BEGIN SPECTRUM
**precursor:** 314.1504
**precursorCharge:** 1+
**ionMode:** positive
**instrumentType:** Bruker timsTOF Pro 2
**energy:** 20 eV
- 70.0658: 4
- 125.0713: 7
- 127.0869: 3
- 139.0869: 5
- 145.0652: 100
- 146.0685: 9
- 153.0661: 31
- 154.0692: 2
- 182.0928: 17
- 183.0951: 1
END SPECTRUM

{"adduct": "[M+H]+", "formula": "C17H19N3O3", "fragments": "182.0928 C8H12N3O2+, 153.0661 C7H9N2O2+, 145.0652 C10H9O+, 139.0869 C7H11N2O+, 125.0713 C6H9N2O+, 70.0658 C4H8N+", "smiles": "Cc1c(CNC(=O)N2CC(=O)N(C3CC3)C2)oc2ccccc12"}
